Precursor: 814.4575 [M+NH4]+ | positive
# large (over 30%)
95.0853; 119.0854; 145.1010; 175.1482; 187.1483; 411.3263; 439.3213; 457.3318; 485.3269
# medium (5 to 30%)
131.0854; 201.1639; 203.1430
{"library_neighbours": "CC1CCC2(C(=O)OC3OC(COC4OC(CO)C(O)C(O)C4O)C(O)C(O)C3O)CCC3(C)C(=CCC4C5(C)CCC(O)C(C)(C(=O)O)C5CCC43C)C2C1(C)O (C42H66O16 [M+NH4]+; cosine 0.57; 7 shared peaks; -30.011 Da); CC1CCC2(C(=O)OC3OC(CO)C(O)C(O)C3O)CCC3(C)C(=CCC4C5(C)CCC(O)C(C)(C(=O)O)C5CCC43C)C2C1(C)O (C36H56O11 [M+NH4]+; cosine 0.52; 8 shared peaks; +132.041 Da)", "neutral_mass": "796.4245", "formula": "C41H64O15", "class": "Prenol lipids / Terpene glycosides", "smiles": "CC1(C)CCC2(C(=O)OC3OC(CO)C(O)C(O)C3O)C(O)CC3(C)C(=CCC4C5(C)CCC(OC6OCC(O)C(O)C6O)C(C)(C(=O)O)C5CCC43C)C2C1", "name": "Dianchinenoside B", "main_family": "Caryophyllaceae", "instrument": "Orbitrap ID-X", "collision_energy": "NCE 15/20/60 merged"}
